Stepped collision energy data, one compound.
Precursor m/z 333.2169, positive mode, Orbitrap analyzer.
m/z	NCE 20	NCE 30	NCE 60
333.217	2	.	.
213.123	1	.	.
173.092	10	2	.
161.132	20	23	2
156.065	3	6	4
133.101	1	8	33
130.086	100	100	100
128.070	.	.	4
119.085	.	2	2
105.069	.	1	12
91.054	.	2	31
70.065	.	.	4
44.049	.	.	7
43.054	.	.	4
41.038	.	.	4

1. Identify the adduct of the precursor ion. [M+H]+
2. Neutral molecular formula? C19H28N2O3
3. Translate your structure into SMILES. N1(C(=O)NC(CC)c2ccc(C(C)C)cc2)CC2COCC(C1)O2
